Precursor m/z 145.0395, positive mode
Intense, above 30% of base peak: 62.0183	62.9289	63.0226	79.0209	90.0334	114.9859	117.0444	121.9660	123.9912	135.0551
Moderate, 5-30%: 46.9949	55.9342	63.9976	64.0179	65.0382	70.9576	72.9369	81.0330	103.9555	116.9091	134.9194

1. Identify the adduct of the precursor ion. [M+H-H2O]+
2. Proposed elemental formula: C8H6N2O2
3. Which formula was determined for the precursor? C8H5N2O+
4. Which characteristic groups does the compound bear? carboxylic acid, pyridine, imidazole
5. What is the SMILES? O=C(O)c1cn2ccccc2n1
6. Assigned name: Imidazo[1,2-a]pyridine-2-carboxylic acid
7. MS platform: Orbitrap ID-X, MSn scans merged into one pseudo-MS2
8. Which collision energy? merged NCE 15/20/40/60
